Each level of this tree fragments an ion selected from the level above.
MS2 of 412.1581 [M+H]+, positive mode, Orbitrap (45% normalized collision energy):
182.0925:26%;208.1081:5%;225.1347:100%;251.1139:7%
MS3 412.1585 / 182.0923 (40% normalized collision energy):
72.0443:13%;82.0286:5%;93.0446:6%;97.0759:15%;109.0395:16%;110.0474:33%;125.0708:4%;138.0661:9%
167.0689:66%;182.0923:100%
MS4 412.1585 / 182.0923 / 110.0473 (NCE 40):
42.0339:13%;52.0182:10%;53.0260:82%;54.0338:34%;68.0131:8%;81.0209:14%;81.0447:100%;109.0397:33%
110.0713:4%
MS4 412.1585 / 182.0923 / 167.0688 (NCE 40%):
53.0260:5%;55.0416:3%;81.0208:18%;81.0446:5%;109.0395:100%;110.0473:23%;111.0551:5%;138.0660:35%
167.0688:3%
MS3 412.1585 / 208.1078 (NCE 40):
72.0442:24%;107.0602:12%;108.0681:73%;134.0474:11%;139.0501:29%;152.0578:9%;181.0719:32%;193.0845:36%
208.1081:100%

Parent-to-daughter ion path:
C18H21F3N5O3+, minus C10H9F3N2O gives C8H12N3O2+, minus C3H6NO gives C5H6N2O+
C18H21F3N5O3+, minus C10H9F3N2O gives C8H12N3O2+, minus CH3 gives C7H9N3O2+
C18H21F3N5O3+, minus C8H7F3N2O gives C10H14N3O2+
{"formula": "C18H20F3N5O3", "smiles": "COc1cc(N2CCN(C(=O)Nc3cccc(C(F)(F)F)c3)CC2)nc(OC)n1"}
